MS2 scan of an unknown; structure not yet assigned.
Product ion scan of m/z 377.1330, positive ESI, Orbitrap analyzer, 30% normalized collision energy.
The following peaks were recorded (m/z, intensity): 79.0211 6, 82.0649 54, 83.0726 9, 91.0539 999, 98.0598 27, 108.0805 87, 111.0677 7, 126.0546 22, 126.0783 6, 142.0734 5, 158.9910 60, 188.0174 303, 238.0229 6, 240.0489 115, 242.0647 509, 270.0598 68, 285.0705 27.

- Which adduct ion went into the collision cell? [M+H]+
- Anyone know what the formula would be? C19H21FN2O3S
- Best-matching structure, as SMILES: O=C(NCc1ccccc1)C1CCN(S(=O)(=O)c2ccccc2F)CC1
